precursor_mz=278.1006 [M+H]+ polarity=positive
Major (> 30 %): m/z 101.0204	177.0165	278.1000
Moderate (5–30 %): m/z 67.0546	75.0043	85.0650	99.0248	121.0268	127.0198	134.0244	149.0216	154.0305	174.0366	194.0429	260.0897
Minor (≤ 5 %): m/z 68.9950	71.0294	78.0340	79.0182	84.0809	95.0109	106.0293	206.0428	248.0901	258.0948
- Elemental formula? C12H14F3NO3
- Elemental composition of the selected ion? C12H15F3NO3+
- Rings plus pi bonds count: 5
- Output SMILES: Cc1cc(C(=O)NCC2CCCO2)c(C(F)(F)F)o1
- Chemical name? 5-methyl-N-[(oxolan-2-yl)methyl]-2-(trifluoromethyl)furan-3-carboxamide
- Which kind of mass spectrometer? Bruker timsTOF Pro 2
- Collision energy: 20/40/60 eV combined
- Collision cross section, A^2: 155.3
